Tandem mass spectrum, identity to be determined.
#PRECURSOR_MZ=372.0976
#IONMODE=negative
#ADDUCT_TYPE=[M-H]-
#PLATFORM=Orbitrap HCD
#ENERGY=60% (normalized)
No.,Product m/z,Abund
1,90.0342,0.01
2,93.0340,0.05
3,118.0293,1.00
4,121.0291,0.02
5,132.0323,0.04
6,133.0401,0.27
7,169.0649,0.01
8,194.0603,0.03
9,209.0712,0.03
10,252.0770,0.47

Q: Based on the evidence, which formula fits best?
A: C21H15N3O4
Q: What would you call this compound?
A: Deferasirox
Q: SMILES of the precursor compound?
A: O=C(O)c1ccc(-n2nc(-c3ccccc3O)nc2-c2ccccc2O)cc1
